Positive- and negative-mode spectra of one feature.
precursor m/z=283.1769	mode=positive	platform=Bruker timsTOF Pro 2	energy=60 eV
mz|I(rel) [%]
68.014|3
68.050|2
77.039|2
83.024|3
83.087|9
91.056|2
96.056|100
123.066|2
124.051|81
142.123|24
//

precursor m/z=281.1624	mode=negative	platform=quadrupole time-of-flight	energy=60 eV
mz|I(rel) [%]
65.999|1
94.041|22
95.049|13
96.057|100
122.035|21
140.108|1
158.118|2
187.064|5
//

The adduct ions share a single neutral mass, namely 282.1696 from 283.1769 as [M+H]+, 282.1697 from 281.1624 as [M-H]-.
Identify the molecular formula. C13H22N4O3. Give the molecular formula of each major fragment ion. from the [M+H]+ precursor, 142.123 C8H16NO+; 124.051 C5H6N3O+; 96.056 C4H6N3+; 83.087 C6H11+; 68.014 C3H2NO+. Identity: (3S)-5-methyl-3-{[2-(3-methyl-1H-1,2,4-triazol-5-yl)acetamido]methyl}hexanoic acid. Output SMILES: Cc1n[nH]c(CC(=O)NCC(CC(=O)O)CC(C)C)n1.
